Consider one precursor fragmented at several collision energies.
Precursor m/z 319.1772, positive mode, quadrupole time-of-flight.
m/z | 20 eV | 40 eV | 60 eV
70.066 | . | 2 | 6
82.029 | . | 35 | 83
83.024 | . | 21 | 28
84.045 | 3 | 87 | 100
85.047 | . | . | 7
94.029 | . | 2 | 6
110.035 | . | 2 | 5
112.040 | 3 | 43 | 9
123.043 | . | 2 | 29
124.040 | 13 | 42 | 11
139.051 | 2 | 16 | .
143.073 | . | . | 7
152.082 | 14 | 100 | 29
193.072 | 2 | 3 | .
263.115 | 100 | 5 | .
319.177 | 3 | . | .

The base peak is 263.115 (C12H15N4O3+) when the collision energy is low and 84.045 (C4H6NO+) when it is high.
- Determine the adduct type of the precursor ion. [M+H]+
- what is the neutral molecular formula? C16H22N4O3
- Assigned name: 1-tert-butyl-4-[3-(2-propyl-1,3-oxazol-4-yl)-1,2,4-oxadiazol-5-yl]pyrrolidin-2-one
- Compound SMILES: C1(c2nc(-c3coc(CCC)n3)no2)CC(=O)N(C(C)(C)C)C1
